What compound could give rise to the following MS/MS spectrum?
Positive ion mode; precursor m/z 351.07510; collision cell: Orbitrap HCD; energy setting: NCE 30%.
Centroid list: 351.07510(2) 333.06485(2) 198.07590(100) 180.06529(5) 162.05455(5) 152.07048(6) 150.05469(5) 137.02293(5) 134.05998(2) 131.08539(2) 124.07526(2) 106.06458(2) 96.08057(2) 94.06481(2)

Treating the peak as [M+H]+ leaves a neutral of 351.07510 - 1.0073 = 350.0678 Da.
formula_candidates=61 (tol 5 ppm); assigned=C16H15ClN2O5; error=+2.5 ppm; rdbe=10
Can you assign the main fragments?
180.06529 C9H10NO3+, loss of C7H6ClNO2
162.05455 C9H8NO2+, loss of C7H8ClNO3
152.07048 C8H10NO2+, loss of C8H6ClNO3
150.05469 C8H8NO2+, loss of C8H8ClNO3
137.02293 C7H5O3+, loss of C9H11ClN2O2
Here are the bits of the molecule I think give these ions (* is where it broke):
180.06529 *C(=O)c1coc(C2CCOCC2)n1
152.07048 *c1coc(C2CCOCC2)n1
150.05469 *c1coc(C2CCOCC2)n1
Everything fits N-(6-chloro-1,3-dioxaindan-5-yl)-2-(oxan-4-yl)-1,3-oxazole-4-carboxamide, C16H15ClN2O5, SMILES O=C(Nc1cc2c(cc1Cl)OCO2)c1coc(C2CCOCC2)n1.
